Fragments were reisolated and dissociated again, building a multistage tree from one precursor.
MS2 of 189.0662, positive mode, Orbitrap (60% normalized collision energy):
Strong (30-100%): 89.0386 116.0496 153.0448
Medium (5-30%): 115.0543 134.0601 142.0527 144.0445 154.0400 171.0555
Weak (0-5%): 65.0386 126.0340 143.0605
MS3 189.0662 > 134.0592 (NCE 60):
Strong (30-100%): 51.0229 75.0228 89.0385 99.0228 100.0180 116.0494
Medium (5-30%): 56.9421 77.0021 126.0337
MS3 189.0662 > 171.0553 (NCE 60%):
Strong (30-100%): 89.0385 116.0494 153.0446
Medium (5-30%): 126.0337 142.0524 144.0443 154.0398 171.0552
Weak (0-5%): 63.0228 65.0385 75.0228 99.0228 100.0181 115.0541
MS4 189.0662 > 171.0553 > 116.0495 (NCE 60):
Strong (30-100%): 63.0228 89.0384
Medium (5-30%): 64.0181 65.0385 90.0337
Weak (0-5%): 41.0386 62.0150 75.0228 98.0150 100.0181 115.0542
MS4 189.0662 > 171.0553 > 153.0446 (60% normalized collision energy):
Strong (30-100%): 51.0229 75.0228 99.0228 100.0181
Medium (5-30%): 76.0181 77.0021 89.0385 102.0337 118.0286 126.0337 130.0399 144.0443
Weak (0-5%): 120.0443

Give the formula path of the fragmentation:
C10H9N2O2+ -(C2HNO)-> C8H8NO+
C10H9N2O2+ -(H2O)-> C10H7N2O+ -(C2HNO)-> C8H6N+
C10H9N2O2+ -(H2O)-> C10H7N2O+ -(H2O)-> C10H5N2+
Adduct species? [M+H]+
Based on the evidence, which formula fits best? C10H8N2O2
What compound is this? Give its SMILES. O=C(O)c1ccccc1-c1cn[nH]c1
Which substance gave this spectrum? 2-(1H-pyrazol-4-yl)benzoic acid
